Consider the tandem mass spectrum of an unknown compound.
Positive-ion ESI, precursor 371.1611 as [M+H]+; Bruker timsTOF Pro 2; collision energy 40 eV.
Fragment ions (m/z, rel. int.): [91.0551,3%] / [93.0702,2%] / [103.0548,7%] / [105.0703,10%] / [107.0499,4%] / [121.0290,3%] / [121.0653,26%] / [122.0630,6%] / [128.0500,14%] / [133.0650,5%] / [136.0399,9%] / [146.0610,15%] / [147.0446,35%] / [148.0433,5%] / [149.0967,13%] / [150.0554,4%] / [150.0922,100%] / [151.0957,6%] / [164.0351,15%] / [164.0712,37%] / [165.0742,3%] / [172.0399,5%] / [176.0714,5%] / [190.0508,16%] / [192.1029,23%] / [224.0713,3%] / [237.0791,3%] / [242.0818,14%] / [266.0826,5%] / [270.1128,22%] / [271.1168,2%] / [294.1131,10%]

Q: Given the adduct [M+H]+, what is the neutral mass? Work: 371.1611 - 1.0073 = 370.1538 Da.
Within 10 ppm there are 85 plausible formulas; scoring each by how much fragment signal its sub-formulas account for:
C13H22N8O3S +0.7 ppm, 94%
C20H22N2O5 +2.6 ppm, 95%
C18H24F2N2O2S +3.2 ppm, 97%
Parsimony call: C20H22N2O5 (+2.6 ppm, RDBE 11) beats C18H24F2N2O2S, which covers the fragments equally but needs more heteroatom kinds.
Key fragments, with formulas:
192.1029 C11H14NO2+, loss of C9H9NO3
164.0712 C9H10NO2+, loss of C11H13NO3
150.0922 C9H12NO+, loss of C11H11NO4
147.0446 C9H7O2+, loss of C11H16N2O3
121.0653 C8H9O+, loss of C12H14N2O4
Substructure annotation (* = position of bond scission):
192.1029 *C(NC(C)=O)c1ccccc1OCC
164.0712 *Oc1ccccc1C(*)NC(C)=O
150.0922 *NC(*)c1ccccc1OCC
121.0653 *c1ccccc1OCC
Candidate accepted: CCOc1ccccc1C(CC(=O)Nc1ccc(C(=O)O)cc1)NC(C)=O, C20H22N2O5.
